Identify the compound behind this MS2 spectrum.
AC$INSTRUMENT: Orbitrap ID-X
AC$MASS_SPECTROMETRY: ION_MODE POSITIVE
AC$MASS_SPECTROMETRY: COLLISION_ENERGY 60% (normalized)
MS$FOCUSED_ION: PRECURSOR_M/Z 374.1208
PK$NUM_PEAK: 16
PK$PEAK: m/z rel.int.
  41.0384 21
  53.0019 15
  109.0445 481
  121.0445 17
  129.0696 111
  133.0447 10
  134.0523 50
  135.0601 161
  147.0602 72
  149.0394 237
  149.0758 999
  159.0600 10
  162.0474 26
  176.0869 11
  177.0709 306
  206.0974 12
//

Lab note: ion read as [M+H]+, so M = 374.1208 - 1.0073 = 373.1135 Da.
5 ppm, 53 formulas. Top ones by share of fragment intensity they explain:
C17H18F3NO5 -0.5 ppm, 100%
C20H17F2NO4 +2.6 ppm, 100%
C12H16FN7O6 -2.9 ppm, 100%
C20H20FNO3S -3.4 ppm, 100%
Candidates C20H20FNO3S and C17H18F3NO5 explain the spectrum equally; C20H20FNO3S is correct (-3.4 ppm, RDBE 11).
Reading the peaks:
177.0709 C11H10FO+, loss of C9H11NO2S
149.0758 C10H10F+, loss of C10H11NO3S
149.0394 C9H6FO+, loss of C11H15NO2S
147.0602 C10H8F+, loss of C10H13NO3S
135.0601 C9H8F+, loss of C11H13NO3S
129.0696 C10H9+, loss of C10H12FNO3S
109.0445 C7H6F+, loss of C13H15NO3S; fluorobenzyl
Pieces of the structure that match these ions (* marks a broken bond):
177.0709 *C(C(=O)C1CC1)c1ccccc1F
109.0445 *C(*)c1ccccc1F
Final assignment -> Prasugrel, C20H20FNO3S, CC(=O)Oc1cc2c(s1)CCN(C(C(=O)C1CC1)c1ccccc1F)C2
What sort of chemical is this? Thienopyridines
